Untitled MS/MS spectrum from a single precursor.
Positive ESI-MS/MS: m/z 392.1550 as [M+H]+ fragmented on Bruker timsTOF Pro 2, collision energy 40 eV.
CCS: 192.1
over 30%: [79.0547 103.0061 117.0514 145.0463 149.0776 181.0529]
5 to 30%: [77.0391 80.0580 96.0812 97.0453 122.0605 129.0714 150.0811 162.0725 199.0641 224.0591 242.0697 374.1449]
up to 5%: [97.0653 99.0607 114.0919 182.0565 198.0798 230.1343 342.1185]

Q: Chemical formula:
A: C17H24ClF2N3O3
Q: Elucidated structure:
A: COC1(C(=O)NC2CC(Cn3cc(Cl)cn3)CC2O)CCC(F)(F)CC1
